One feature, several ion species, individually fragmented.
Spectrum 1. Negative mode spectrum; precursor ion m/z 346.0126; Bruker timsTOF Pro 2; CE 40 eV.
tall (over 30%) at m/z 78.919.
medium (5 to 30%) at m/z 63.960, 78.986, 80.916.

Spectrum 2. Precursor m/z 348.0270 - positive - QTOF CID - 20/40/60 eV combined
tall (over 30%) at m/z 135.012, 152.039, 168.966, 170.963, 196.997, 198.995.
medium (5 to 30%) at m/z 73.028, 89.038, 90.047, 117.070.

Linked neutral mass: 347.0199 from 346.0126 as [M-H]-; 347.0197 from 348.0270 as [M+H]+
formula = C13H18BrNO3S
fragments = from the [M+H]+ precursor, 196.997 C9H10Br+; 152.039 C4H10NO3S+; 135.012 C4H7O3S+; 117.070 C9H9+
smiles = CC(C)(NC(=O)CCS(C)(=O)=O)c1ccccc1Br
